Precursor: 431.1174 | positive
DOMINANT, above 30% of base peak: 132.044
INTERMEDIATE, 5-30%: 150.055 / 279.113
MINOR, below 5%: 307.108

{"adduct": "[M+H]+", "candidate_formulas": "C23H18N4O3S (+0.4 ppm), C10H25F2N4O8PS (+0.6 ppm), C18H22O12 (-2.3 ppm), C22H22O7S (+3.5 ppm), C16H20F5N2O4P (+4.7 ppm); 130 CHNOPSFCl formulas within 5 ppm", "formula": "C23H18N4O3S", "fragments": "279.113 C17H15N2O2+", "smiles": "O=c1n(-c2cc(C)ccc2C)c(=O)c2ccccc2n1Cc1nc(-c2cccs2)no1", "name": "3-(2,5-dimethylphenyl)-1-((3-(thiophen-2-yl)-1,2,4-oxadiazol-5-yl)methyl)quinazoline-2,4(1H,3H)-dione", "instrument": "Orbitrap ID-X", "collision_energy": "NCE 30"}
